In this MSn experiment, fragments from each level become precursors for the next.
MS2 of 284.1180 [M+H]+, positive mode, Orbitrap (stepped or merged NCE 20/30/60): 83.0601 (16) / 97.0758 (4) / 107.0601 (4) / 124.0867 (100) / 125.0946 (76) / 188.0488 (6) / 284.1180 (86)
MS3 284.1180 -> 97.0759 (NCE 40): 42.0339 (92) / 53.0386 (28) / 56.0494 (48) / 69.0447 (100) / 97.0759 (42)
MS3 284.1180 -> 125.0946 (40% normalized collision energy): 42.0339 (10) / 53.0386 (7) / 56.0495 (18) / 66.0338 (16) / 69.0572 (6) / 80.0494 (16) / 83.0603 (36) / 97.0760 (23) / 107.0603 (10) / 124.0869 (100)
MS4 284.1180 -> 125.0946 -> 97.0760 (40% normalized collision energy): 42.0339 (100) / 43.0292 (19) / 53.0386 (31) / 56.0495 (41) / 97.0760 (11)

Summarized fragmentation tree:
C11H18N5O2S+ -(C6H9N3O2S)-> C5H9N2+
C11H18N5O2S+ -(C5H7N2O2S)-> C6H11N3+ -(CH2N)-> C5H9N2+
formula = C11H17N5O2S
smiles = CCn1cc(S(=O)(=O)Nc2c(C)c(C)nn2C)cn1
